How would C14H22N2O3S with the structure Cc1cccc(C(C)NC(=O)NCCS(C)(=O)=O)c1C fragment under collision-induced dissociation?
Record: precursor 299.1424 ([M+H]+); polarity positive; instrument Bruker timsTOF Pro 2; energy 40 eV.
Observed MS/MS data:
       idx  ProductMz norm. int.        ion
         1     78.985         30    CH3O2S+
         2     91.054         59      C7H7+
         3     93.071         20      C7H9+
         4    105.070        198      C8H9+
         5    107.016         71   C3H7O2S+
         6    115.054         21      C9H7+
         7    117.070         39      C9H9+
         8    118.079         32     C9H10+
         9    124.043        257 C3H10NO2S+
        10    131.086        128    C10H11+
        11    133.102       1000    C10H13+
Ion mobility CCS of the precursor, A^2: 165.1
